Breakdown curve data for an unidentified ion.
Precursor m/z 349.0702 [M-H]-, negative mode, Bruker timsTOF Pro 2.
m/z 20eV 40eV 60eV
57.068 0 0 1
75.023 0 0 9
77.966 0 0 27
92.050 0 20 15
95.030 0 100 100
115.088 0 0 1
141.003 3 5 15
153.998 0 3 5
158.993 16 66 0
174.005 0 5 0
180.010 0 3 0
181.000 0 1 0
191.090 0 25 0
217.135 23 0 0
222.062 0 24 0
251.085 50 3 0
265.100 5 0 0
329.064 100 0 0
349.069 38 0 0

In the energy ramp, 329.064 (C13H17N2O4S2-) starts as the base peak and 95.030 (C6H4F-) ends as it.
Question: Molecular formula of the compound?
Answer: C13H19FN2O4S2
Question: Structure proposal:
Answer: CS(=O)(=O)NCC1CCCCN1S(=O)(=O)c1ccccc1F
